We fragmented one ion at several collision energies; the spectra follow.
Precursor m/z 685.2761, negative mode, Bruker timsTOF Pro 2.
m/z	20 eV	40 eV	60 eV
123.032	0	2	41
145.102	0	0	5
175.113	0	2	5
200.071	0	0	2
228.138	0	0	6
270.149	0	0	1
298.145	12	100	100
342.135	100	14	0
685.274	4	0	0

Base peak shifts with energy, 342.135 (C19H20NO5-) first, then 298.145 (C18H20NO3-) at the top of the ramp.
{"adduct": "[2M-H]-", "fragments": "342.135 C19H20NO5-, 298.145 C18H20NO3-, 123.032 C6H5NO2-", "formula": "C19H21NO5", "smiles": "Cc1ccccc1C1(CNC(=O)c2ccc(C(=O)O)o2)CCOCC1"}
